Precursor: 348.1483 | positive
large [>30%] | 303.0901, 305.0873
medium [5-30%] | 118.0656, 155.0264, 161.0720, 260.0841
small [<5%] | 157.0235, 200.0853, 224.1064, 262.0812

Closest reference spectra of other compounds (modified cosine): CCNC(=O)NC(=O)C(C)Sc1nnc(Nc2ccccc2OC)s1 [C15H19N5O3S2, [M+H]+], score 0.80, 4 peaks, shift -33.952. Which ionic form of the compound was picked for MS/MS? [M+H]+. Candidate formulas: C11H22ClN9S (+0.8 ppm), C8H23ClFN9OS (-2.5 ppm), C18H22ClN3O2 (+2.8 ppm); 65 CHNOPSFCl formulas within 10 ppm. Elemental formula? C18H22ClN3O2. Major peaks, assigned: 303.0901 C16H16ClN2O2+, 260.0841 C15H15ClNO+, 155.0264 C8H8ClO+, 118.0656 C8H8N+. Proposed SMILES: COc1ccc(CNc2cc(C(N)=O)ccc2CN(C)C)cc1Cl. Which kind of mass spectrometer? Bruker timsTOF Pro 2. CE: 20 eV. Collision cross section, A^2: 182.3.
